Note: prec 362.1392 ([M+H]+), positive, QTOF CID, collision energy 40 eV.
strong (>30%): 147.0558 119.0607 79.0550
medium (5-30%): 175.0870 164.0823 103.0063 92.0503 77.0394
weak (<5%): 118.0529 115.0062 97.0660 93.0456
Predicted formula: C17H20ClN5O2. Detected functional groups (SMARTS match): amide, alcohol, pyrazole, pyrimidine, aryl chloride. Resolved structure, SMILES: O=C(NC1CC(Cn2cc(Cl)cn2)CC1O)c1cnc(C2CC2)nc1.
